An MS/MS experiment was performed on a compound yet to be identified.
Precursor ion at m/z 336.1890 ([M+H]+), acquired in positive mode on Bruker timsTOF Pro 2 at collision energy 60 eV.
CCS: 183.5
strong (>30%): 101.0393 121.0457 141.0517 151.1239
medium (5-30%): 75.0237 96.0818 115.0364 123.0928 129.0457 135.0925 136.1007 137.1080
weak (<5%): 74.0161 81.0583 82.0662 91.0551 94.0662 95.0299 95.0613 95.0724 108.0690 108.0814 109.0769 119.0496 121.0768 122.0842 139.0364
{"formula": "C18H23F2N3O", "name": "2-(3,5-diethyl-1-methyl-1H-pyrazol-4-yl)-N-[1-(2,4-difluorophenyl)ethyl]acetamide", "smiles": "C(=O)(Cc1c(CC)nn(C)c1CC)NC(C)c1ccc(F)cc1F"}
